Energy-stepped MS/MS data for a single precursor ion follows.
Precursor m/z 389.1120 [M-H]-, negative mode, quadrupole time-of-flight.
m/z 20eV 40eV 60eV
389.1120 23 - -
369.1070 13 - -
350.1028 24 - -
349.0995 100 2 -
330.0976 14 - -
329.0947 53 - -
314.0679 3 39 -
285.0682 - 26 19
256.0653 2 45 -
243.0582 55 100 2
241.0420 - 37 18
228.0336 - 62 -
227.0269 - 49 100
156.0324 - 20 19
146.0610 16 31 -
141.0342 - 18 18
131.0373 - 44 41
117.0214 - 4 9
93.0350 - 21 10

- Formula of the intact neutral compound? C20H17F3N2O3
- Resolved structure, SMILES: COc1cc(CNC(=O)C2Cc3ccccc3OC2C(F)(F)F)ccc1C#N
